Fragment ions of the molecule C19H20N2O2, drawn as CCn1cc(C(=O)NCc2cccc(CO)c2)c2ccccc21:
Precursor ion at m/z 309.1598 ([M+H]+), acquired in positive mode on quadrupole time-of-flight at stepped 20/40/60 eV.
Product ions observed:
intermediate [5-30%]	309.1604 [C19H21N2O2+], 263.1186 [C17H15N2O+], 262.1213 [C18H16NO+], 248.1442, 234.1281, 218.0963, 204.0806, 146.0603 [C9H8NO+], 144.0450 [C9H6NO+], 116.0498 [C8H6N+], 105.0701 [C8H9+], 91.0545 [C7H7+], 77.0389 [C6H5+]
dominant [>30%]	291.1500 [C19H19N2O+], 172.0761 [C11H10NO+], 121.0651 [C8H9O+]
Ion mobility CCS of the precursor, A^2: 178.9
